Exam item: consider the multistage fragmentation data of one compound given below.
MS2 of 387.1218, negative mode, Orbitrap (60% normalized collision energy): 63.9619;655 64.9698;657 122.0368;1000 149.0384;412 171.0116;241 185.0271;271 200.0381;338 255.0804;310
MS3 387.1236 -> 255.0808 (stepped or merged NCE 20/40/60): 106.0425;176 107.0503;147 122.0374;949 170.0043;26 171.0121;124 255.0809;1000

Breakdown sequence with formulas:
C16H23N2O7S- -(C5H8O4)-> C11H15N2O3S-
1. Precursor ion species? [M+HCOO]-
2. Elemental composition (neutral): C15H22N2O5S
3. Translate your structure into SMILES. COc1ccc(C)cc1S(=O)(=O)N1CCN(CCC(=O)O)CC1
